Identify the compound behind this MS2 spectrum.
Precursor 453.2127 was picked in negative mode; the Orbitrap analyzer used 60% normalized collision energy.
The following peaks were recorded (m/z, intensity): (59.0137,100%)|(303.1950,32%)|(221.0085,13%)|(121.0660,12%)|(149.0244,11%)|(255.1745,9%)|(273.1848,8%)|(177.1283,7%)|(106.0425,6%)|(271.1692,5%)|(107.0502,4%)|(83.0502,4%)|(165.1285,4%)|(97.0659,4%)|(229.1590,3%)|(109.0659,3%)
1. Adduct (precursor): [M+HCOO]-
2. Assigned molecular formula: C22H32O7
3. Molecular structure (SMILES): C(C)(=O)OC1C(O)C2C(C)C3=CC(=O)OC3(O)CC2C2(C)CCCC(C)(CO)C12
